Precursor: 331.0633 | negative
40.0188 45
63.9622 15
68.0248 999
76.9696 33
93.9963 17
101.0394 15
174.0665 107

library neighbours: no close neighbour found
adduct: [M+Cl]-
neutral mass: 296.0943
formula: C12H16N4O3S
smiles: CS(=O)(=O)NCCn1cc(C(O)c2ccccc2)nn1
instrument: Orbitrap ID-X
collision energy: NCE 60%
